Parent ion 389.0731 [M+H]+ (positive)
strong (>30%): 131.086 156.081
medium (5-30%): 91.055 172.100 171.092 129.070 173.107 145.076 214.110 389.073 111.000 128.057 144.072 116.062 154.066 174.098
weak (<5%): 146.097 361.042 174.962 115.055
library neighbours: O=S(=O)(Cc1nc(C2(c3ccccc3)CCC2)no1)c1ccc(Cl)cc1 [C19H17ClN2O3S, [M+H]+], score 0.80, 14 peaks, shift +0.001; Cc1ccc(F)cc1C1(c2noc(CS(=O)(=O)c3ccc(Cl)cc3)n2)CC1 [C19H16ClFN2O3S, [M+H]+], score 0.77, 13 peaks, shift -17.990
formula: C19H17ClN2O3S
smiles: O=S(=O)(Cc1nc(C2CCCc3ccccc32)no1)c1ccc(Cl)cc1
instrument: Bruker timsTOF Pro 2
collision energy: stepped 20/40/60 eV
ccs: 191.2
